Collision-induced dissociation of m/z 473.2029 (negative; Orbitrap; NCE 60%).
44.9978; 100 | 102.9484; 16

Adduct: [M+HCOO]-
Formula: C21H32O9
Class: Lipids and lipid-like molecules > Prenol lipids > Terpene glycosides
Groups: lactone; alcohol; glycoside
Smiles: C=CC1(C)CC(O)C2C(C)C(=O)OC2C1C(C)=COC1OC(CO)C(O)C(O)C1O
